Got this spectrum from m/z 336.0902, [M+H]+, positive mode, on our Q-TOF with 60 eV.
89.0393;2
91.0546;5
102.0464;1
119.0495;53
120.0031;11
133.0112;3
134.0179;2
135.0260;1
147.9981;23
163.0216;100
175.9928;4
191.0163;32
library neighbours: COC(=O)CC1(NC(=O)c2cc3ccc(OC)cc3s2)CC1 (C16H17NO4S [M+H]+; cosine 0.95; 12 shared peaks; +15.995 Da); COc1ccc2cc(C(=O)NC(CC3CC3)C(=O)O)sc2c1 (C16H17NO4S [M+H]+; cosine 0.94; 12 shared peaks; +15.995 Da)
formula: C16H17NO5S
smiles: COc1ccc2cc(C(=O)N3CCOCC3CC(=O)O)sc2c1
